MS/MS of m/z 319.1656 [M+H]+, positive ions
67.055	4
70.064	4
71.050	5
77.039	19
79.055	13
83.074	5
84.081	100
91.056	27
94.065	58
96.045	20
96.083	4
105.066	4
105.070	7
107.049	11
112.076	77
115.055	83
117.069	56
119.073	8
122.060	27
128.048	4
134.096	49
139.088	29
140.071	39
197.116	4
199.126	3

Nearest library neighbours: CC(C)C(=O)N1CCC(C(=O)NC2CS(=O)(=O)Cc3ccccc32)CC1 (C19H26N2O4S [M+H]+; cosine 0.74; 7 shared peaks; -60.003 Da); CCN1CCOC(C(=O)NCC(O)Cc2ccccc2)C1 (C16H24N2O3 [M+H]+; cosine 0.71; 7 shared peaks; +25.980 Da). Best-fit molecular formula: C17H22N2O4. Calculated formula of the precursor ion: C17H23N2O4+. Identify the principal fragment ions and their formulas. 115.055 C9H7+; 112.076 C6H10NO+; 84.081 C5H10N+. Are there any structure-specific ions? 84.081 = tetrahydropyridinium (piperidine type), 77.039 = phenyl. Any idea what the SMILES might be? CN1CCC(C(=O)NCC(C)(C(=O)O)c2ccccc2)CC1=O. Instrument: Bruker timsTOF Pro 2. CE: 60 eV. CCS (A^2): 170.8.
